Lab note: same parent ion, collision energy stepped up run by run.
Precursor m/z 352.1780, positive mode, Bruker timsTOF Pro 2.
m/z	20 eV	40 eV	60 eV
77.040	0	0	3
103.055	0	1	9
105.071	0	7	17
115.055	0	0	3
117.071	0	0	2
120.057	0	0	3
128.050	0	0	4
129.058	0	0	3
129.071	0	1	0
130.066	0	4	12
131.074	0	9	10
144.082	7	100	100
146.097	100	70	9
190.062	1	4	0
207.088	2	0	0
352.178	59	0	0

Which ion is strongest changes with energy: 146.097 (C10H12N+) at the low end, 144.082 (C10H10N+) at the high end.
{"adduct": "[M+H]+", "fragments": "146.097 C10H12N+; 144.082 C10H10N+; 131.074 C9H9N+; 130.066 C9H8N+; 105.071 C8H9+", "formula": "C19H21N5O2", "smiles": "Cc1oc(-c2cnn(C)c2)nc1C(=O)NC1CN(C)Cc2ccccc21"}
